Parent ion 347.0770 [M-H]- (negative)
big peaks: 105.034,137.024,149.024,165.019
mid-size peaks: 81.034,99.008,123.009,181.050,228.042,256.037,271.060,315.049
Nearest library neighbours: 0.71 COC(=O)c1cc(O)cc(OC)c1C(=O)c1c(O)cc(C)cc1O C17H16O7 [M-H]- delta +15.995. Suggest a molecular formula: C17H16O8. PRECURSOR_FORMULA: C17H15O8-. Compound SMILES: COC(=O)c1c(O)cc(C)cc1Oc1c(OC)cc(O)cc1C(=O)O. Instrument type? Orbitrap ID-X. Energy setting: merged NCE 15/20/60.
